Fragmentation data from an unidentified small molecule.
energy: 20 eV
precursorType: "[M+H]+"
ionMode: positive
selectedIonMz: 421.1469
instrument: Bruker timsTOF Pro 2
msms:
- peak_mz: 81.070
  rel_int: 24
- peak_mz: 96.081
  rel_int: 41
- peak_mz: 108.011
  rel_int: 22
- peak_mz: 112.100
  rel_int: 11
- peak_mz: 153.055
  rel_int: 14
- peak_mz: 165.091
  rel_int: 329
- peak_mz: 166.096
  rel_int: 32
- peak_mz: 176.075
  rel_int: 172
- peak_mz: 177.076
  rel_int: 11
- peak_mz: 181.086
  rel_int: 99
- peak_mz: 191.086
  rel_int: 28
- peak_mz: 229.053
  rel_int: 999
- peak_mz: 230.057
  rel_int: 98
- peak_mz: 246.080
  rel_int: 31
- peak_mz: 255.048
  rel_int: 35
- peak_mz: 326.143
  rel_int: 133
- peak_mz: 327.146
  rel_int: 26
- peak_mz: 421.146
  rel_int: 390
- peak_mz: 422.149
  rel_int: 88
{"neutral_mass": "420.1389", "precursor_ion": "C17H29N2O6S2+", "fragments": "326.143 C16H24NO4S+, 229.053 C10H13O4S+, 176.075 C7H14NO2S+, 165.091 C10H13O2+, 96.081 C6H10N+", "formula": "C17H28N2O6S2", "rdbe": "5", "groups": "sulfonamide, benzene ring", "smiles": "c1cc(S(=O)(=O)NC2CCCCC2NS(C)(=O)=O)cc(OCC)c1OCC"}
